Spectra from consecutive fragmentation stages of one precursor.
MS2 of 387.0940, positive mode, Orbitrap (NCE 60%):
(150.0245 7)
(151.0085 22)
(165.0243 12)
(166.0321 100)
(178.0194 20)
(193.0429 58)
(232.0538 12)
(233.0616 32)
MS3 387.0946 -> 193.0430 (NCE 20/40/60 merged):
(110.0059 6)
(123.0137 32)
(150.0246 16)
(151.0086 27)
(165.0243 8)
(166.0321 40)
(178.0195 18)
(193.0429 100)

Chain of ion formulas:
C18H19N4O2S2+ -(C9H10N2OS)-> C9H9N2OS+
adduct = [M+H]+
formula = C18H18N4O2S2
smiles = COc1ccc2c(c1)SCC(NNC1=Nc3ccc(OC)cc3SC1)=N2
